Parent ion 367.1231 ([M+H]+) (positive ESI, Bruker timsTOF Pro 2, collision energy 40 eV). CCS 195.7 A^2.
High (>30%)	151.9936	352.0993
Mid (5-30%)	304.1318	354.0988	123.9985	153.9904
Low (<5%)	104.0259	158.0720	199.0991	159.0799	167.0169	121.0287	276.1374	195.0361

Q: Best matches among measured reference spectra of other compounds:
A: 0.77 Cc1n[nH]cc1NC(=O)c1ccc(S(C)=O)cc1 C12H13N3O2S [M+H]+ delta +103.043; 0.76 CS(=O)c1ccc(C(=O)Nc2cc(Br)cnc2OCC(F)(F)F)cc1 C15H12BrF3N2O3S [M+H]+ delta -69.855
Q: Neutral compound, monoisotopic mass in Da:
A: 366.1150
Q: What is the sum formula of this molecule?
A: C19H18N4O2S
Q: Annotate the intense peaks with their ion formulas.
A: 352.0993 C18H16N4O2S+, 304.1318 C18H16N4O+, 158.0720 C9H8N3+, 104.0259 C5H2N3+
Q: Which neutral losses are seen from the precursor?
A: CH3 (a methyl radical) to 352.0993
Q: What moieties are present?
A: amide, benzene ring
Q: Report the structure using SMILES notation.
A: CS(=O)c1ccc(C(=O)N2CCn3c(nnc3-c3ccccc3)C2)cc1
